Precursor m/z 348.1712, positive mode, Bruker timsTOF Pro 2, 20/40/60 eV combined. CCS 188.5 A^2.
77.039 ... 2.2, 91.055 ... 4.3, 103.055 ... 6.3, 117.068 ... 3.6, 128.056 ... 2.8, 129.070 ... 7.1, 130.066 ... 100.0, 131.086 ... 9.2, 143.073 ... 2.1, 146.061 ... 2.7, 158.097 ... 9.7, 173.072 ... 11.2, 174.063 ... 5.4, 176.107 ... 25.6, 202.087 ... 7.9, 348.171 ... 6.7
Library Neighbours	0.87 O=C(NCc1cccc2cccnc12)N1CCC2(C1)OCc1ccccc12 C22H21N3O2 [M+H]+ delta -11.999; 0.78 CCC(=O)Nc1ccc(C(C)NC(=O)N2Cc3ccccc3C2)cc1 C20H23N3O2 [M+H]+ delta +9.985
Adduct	[M+H]+
Candidate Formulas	C10H26FN5O5S (+0.2 ppm), C21H21N3O2 (+1.6 ppm), C11H27FN3O6P (+5.1 ppm); 51 CHNOPSFCl formulas within 10 ppm
Formula	C21H21N3O2
Groups	urea, benzene ring, indole, pyrrolidine
Smiles	C(NC(=O)N1CCC2(C1)OCc1ccccc12)c1cccc2cc[nH]c12
